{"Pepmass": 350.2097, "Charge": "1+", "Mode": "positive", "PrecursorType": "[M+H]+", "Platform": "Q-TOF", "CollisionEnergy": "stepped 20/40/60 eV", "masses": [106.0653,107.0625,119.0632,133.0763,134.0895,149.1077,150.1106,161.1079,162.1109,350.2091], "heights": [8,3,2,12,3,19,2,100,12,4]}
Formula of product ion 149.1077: C9H13N2+. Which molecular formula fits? C19H23N7. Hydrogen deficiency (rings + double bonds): 12. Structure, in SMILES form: Cc1cc(C)n(-c2cncc(NCc3ccc(N4CCCC4)nc3)n2)n1.
